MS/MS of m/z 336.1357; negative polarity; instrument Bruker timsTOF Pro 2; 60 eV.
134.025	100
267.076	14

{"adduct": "[M-H]-", "formula": "C19H19N3O3", "fragments": "267.076 C15H11N2O3-; 134.025 C7H4NO2-", "groups": "amide, nitrile, benzene ring", "smiles": "CC(=O)Nc1ccc(C(=O)Nc2cccc(OCCCC#N)c2)cc1", "name": "N-[3-(3-cyanopropoxy)phenyl]-4-acetamidobenzamide"}
